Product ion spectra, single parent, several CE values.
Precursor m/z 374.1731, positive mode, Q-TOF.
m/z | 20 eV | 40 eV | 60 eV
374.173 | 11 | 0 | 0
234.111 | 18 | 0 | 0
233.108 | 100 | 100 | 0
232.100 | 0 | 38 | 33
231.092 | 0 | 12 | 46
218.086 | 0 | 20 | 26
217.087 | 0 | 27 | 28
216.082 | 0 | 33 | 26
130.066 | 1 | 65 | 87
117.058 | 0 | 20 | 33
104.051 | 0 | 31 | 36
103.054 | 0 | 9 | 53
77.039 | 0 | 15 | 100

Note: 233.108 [C16H13N2+] is the top peak at low CE, replaced by 77.039 [C6H5+] once the energy is high.
{"adduct": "[M+H]+", "fragments": "233.108 C16H13N2+; 232.100 C16H12N2+; 231.092 C16H11N2+; 218.086 C15H10N2+; 216.082 C16H10N+; 77.039 C6H5+", "formula": "C20H19N7O", "smiles": "CN(Cc1cn(-c2ccccc2)nc1-c1ccccc1)C(=O)Cn1cnnn1"}
